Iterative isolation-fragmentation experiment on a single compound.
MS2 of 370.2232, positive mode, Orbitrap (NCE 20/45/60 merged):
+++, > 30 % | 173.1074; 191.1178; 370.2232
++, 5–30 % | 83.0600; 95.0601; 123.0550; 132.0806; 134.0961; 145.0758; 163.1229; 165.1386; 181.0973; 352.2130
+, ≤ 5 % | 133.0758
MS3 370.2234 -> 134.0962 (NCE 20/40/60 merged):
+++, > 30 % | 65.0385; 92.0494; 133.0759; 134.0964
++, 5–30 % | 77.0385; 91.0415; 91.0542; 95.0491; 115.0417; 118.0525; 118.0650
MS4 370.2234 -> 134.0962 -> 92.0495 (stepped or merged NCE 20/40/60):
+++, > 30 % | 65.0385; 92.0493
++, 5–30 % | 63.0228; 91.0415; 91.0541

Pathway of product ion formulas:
C20H28N5O2+ -(C11H16N4O2)-> C9H12N+ -(C3H6)-> C6H6N+
Question: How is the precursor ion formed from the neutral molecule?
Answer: [M+H]+
Question: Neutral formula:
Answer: C20H27N5O2
Question: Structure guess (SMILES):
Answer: Cn1cc(C(=O)Nc2ccc(N3CCOCC3)cn2)c(C2CCCCC2)n1
